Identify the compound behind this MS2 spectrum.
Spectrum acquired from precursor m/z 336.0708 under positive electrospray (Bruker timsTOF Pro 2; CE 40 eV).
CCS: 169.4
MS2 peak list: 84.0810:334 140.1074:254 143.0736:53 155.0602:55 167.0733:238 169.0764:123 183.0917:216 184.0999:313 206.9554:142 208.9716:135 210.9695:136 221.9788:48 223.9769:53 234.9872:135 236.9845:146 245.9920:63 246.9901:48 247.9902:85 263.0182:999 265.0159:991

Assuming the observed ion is [M+H]+, M is 336.0708 - 1.0073 = 335.0635 Da.
Elemental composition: C15H18BrN3O, +0.6 ppm, RDBE 8.
MS2 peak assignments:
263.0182 C12H12BrN2+, loss of C3H7NO
206.9554 C8H4BrN2+, loss of C7H15NO
184.0999 C12H12N2+, loss of C3H7BrNO
183.0917 C12H11N2+, loss of C3H8BrNO
167.0733 C12H9N+, loss of C3H10BrN2O
140.1074 C8H14NO+, loss of C7H5BrN2
84.0810 C5H10N+, loss of C10H9BrN2O; tetrahydropyridinium (piperidine type)
Pieces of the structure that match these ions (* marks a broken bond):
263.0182 *C1CCCN(c2ccc(Br)cc2C#N)C1
184.0999 *c1ccc(N2CCCC(*)C2)c(C#N)c1
183.0917 *c1ccc(N2CCCC(*)C2)c(C#N)c1
140.1074 *CCCC(C*)NC(=O)CC
Best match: N-[1-(4-bromo-2-cyanophenyl)piperidin-3-yl]propanamide (C15H18BrN3O), SMILES c1c(Br)ccc(N2CCCC(NC(=O)CC)C2)c1C#N
